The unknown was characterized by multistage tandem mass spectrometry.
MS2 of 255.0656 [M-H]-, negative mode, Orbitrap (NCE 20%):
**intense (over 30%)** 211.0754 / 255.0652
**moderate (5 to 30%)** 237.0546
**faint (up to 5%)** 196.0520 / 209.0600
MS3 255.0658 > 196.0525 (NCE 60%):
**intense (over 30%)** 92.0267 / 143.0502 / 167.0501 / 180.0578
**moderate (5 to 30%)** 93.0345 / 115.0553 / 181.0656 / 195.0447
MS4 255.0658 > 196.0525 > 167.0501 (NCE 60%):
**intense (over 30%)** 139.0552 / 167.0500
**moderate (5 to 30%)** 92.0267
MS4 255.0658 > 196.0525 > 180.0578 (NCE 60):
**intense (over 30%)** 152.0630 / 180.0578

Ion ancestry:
C15H11O4- -(C2H3O2)-> C13H8O2- -(CHO)-> C12H7O-
C15H11O4- -(C2H3O2)-> C13H8O2- -(O)-> C13H8O-
1. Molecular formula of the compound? C15H12O4
2. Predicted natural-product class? Shikimates and Phenylpropanoids / Coumarins
3. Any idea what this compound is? Hydrangenol
4. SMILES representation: O=C1OC(c2ccc(O)cc2)Cc2cccc(O)c21
